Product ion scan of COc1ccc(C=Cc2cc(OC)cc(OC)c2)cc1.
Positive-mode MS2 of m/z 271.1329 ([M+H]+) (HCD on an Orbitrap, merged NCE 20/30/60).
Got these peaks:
(91.0540 25%) = C7H7+
(121.0646 22%) = C8H9O+
(135.0804 21%) = C9H11O+
(147.0803 47%) = C10H11O+
(165.0699 13%)
(181.0646 17%)
(240.1148 12%) = C16H16O2+
(271.1333 100%) = C17H19O3+
